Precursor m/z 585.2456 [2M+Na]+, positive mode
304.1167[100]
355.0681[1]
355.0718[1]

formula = C15H15N5O
fragments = 304.1167 C15H15N5NaO+
instrument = Bruker timsTOF Pro 2
collision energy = 20 eV
ccs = 234.5
